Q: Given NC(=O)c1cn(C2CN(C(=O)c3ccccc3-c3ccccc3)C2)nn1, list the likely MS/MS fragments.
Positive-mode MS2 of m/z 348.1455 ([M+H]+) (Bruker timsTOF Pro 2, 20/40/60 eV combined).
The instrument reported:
151.054 3 C12H7+
152.063 28 C12H8+
153.070 37 C12H9+
181.066 100 C13H9O+
Collision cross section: 184.1
